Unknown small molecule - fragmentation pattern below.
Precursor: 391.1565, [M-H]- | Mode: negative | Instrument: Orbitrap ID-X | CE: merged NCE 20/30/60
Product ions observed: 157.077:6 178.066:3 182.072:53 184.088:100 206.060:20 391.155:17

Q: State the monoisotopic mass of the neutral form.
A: 392.1637
Q: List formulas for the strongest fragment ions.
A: 206.060 C14H8NO-, 184.088 C11H10N3-, 182.072 C11H8N3-, 157.077 C10H9N2-
Q: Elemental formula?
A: C25H20N4O
Q: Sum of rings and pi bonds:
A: 18
Q: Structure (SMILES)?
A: Cc1ncc(NC(=O)NC2c3ccccc3-c3ccccc32)c(-c2ccccc2)n1
Q: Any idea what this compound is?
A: TrkA-IN-1
